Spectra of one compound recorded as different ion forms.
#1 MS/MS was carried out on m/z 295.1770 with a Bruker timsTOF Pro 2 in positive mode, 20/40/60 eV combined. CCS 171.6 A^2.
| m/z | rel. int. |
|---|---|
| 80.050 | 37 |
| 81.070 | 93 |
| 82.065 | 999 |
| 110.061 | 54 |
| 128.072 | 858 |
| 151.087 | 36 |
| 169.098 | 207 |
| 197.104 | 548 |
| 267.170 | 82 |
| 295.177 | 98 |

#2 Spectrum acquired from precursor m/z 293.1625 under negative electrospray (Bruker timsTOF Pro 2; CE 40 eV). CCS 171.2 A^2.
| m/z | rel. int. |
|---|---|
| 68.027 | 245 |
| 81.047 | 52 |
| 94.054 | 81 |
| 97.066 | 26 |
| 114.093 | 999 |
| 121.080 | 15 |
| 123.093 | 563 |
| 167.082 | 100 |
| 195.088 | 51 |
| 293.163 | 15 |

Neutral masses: 294.1697 from 295.1770 as [M+H]+; 294.1698 from 293.1625 as [M-H]-.
Which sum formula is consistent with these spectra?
C14H22N4O3
What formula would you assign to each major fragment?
from the [M+H]+ precursor, 197.104 C8H13N4O2+, 128.072 C6H10NO2+, 110.061 C6H8NO+, 82.065 C5H8N+, 81.070 C6H9+
Output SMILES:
CC(C)CCC(=O)NC1CC(C(=O)O)CC1n1ccnn1
